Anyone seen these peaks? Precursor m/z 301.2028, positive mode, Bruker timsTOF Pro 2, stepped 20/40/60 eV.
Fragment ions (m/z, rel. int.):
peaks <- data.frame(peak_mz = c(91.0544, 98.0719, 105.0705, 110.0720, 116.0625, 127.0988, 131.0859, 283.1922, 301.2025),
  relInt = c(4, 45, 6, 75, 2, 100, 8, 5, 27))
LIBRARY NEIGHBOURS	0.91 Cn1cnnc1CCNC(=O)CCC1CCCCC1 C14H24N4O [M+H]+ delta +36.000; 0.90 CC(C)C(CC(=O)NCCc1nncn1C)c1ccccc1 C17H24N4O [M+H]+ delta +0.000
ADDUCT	[M+H]+
NEUTRAL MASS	300.1950
FORMULA	C17H24N4O
GROUPS	amide; benzene ring
SMILES	Cc1ccc(CCCCC(=O)NCCc2nncn2C)cc1
